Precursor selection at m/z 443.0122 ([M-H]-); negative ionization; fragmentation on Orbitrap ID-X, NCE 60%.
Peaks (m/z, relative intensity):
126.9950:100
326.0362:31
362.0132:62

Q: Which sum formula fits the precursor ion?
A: C22H14Cl3N2O2-
Q: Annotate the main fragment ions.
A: 362.0132 C21H10Cl2NO-, 126.9950 C6H4ClO-
Q: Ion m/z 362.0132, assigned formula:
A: C21H10Cl2NO-
Q: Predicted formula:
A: C22H15Cl3N2O2
Q: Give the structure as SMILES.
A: Cc1cc(C(C#N)c2ccc(Cl)cc2)c(Cl)cc1NC(=O)c1cc(Cl)ccc1O
Q: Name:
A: ZT-1a
